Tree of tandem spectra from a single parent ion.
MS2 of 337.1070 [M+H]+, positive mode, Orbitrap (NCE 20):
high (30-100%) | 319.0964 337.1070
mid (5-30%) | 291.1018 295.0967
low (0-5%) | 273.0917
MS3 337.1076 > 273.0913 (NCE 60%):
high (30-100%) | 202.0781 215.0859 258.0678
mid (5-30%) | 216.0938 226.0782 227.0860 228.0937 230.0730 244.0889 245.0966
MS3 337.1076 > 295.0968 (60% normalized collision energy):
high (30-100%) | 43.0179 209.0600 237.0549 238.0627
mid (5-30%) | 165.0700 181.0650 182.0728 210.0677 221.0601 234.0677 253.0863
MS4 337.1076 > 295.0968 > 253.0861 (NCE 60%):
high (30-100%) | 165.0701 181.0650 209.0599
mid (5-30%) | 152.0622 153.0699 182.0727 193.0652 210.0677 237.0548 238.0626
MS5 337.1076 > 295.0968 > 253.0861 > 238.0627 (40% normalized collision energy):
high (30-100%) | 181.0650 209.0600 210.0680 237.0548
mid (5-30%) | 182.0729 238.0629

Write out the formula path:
C20H17O5+ -(CH4O3)-> C19H13O2+
C20H17O5+ -(C2H2O)-> C18H15O4+ -(C2H2O)-> C16H13O3+ -(CH3)-> C15H10O3+
Deduce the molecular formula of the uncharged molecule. C20H16O5
Ontology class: Phenylpropanoids and polyketides / Angucyclines
What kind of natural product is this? Polyketides > Polycyclic aromatic polyketides
What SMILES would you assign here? COc1cccc2c1C(=O)c1ccc3c(c1C2=O)C(=O)CC(C)(O)C3
What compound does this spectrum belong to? 8-O-methyltetrangomycin
Genus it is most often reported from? Streptomyces
